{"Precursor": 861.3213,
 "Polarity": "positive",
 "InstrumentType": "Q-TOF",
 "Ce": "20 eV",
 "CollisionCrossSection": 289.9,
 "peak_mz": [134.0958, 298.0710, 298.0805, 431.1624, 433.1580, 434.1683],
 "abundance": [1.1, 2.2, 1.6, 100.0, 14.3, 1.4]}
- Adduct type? [2M+H]+
- Molecular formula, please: C22H26N2O5S
- Tentative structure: CCN(CC)S(=O)(=O)c1ccc(C(=O)OCC(=O)N2CCCc3ccccc32)cc1
